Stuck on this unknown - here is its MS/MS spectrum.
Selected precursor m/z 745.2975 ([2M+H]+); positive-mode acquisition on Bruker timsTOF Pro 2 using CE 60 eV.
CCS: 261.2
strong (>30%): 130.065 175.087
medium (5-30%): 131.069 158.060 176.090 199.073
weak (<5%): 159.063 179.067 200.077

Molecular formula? C21H19F3N2O
Which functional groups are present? amide; benzene ring; indole; trifluoromethyl
Best-matching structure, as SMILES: O=C(Cc1c[nH]c2ccccc12)NC1(c2cccc(C(F)(F)F)c2)CCC1
